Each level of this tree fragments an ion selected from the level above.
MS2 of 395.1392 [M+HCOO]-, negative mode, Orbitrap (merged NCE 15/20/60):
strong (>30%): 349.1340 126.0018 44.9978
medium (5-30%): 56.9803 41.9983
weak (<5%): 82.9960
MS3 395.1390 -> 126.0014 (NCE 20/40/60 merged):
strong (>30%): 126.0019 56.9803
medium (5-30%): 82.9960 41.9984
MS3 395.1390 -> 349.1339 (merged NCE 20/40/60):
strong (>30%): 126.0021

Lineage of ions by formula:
C17H23N4O5S- -(C12H19N3O4)-> C5H4NOS-
C17H23N4O5S- -(CH2O2)-> C16H21N4O3S-
Anyone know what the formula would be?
C16H22N4O3S
Output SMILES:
CN1CCC(N2CCC(NC(=O)c3ccc(C(N)=O)s3)CC2)C1=O
